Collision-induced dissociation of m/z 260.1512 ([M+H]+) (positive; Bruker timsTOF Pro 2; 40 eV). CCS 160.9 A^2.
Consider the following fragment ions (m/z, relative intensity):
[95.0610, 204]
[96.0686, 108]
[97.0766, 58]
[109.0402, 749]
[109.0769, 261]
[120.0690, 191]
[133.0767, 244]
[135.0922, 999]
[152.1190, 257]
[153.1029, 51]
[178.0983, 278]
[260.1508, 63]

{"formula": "C13H17N5O", "smiles": "Cc1cc(C(=O)NC2CCc3nc(C)cn3C2)[nH]n1"}
